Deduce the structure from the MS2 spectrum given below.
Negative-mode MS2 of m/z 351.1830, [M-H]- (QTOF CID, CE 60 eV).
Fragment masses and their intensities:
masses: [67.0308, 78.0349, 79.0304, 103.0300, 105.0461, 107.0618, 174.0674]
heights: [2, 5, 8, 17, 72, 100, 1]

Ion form [M-H]-; neutral M computed as 351.1830 + 1.0073 = 352.1903.
Elemental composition C20H24N4O2 (+1.0 ppm, RDBE 11), picked from 40 formulas within 10 ppm.
Candidate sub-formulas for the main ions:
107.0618 C6H7N2-, loss of C14H16N2O2
105.0461 C6H5N2-, loss of C14H18N2O2
103.0300 C6H3N2-, loss of C14H20N2O2
79.0304 C4H3N2-, loss of C16H20N2O2
78.0349 C5H4N-, loss of C15H19N3O2
Matched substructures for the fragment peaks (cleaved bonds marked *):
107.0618 *C(C)c1cncnc1
105.0461 *C(C)c1cncnc1
79.0304 *c1cncnc1
Hence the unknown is Cc1ccc(C(=O)N2CCC(NC(=O)C(C)c3cncnc3)CC2)cc1, corresponding to C20H24N4O2.
